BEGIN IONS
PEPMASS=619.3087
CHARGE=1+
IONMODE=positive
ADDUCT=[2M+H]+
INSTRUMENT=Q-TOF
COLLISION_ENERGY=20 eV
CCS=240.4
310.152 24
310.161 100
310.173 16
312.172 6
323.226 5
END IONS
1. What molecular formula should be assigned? C15H23N3O2S
